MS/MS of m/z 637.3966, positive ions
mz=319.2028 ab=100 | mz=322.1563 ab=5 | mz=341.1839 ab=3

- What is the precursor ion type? [2M+H]+
- Formula: C18H26N2O3
- Any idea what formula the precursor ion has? C36H53N4O6+
- Top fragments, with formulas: 319.2028 C18H27N2O3+
- MS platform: Bruker timsTOF Pro 2
- Energy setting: 20 eV
- CCS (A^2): 251.5
